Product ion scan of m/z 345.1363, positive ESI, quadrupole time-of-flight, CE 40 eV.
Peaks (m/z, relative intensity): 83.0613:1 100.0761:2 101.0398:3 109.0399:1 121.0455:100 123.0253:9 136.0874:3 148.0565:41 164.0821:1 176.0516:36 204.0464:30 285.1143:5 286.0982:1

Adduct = [M+H]+
Formula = C17H17FN4O3
Groups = amide, benzene ring, aryl fluoride
Smiles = c1(-c2ccc(F)cc2)nc(Cc2nc(C(C)(C)NC(C)=O)no2)co1
